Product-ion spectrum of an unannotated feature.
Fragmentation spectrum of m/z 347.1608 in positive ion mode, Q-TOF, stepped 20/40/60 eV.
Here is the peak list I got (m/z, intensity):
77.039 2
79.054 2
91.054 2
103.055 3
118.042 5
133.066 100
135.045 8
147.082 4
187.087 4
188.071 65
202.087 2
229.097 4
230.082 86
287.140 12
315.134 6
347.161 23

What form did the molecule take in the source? [M+H]+. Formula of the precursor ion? C18H23N2O5+. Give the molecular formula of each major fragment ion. 315.134 C17H19N2O4+; 287.140 C16H19N2O3+; 230.082 C13H12NO3+; 229.097 C13H13N2O2+; 188.071 C11H10NO2+; 187.087 C11H11N2O+. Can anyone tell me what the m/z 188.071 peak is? C11H10NO2+. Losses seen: CH4O (methanol) to 315.134. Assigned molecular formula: C18H22N2O5. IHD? 9. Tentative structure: COC(=O)C(C)(C)NC(=O)CCc1ncc(-c2ccc(OC)cc2)o1.
